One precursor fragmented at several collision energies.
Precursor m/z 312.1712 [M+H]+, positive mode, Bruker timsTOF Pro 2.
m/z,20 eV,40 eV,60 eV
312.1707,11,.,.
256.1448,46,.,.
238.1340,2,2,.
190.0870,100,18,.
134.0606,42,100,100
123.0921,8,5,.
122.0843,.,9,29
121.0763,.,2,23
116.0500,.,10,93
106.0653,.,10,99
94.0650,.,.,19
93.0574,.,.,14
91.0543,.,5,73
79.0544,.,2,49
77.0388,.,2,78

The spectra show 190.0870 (C11H12NO2+) as the strongest signal at low energy, with 134.0606 (C8H8NO+) taking its place at high energy.
Base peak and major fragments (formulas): 256.1448 C15H18N3O+, 190.0870 C11H12NO2+, 134.0606 C8H8NO+, 122.0843 C7H10N2+, 121.0763 C7H9N2+, 116.0500 C8H6N+, 106.0653 C7H8N+, 94.0650 C6H8N+
Q: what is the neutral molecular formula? C18H21N3O2
Canonical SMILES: CCC(=O)N(C)c1ccccc1C(=O)NCc1ccncc1C
Chemical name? 2-(N-methylpropanamido)-N-[(3-methylpyridin-4-yl)methyl]benzamide
